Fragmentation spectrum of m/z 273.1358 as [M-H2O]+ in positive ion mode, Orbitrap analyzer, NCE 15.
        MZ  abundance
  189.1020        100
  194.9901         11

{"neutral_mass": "291.1471", "candidate_formulas": "C16H21NO4 (-0.5 ppm), C9H21N7O2S (-2.9 ppm), C13H22FNO5 (-4.4 ppm), C9H18F5N5 (-4.5 ppm); 10 CHNOPSFCl formulas within 5 ppm", "formula": "C16H21NO4"}
